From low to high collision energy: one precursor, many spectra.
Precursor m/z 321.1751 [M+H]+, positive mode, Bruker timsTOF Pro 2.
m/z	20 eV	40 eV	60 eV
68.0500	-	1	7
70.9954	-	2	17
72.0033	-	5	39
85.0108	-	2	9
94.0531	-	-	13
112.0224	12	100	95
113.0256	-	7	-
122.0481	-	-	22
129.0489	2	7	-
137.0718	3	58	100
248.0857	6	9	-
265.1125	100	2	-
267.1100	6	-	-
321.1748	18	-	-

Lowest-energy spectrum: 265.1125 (C12H17N4OS+) on top. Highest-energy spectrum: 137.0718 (C7H9N2O+) on top.
Fragments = 265.1125 C12H17N4OS+, 137.0718 C7H9N2O+, 112.0224 C5H6NS+
Formula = C16H24N4OS
Smiles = Cc1csc(CNC(=O)c2cc(C(C)C)n(C(C)(C)C)n2)n1
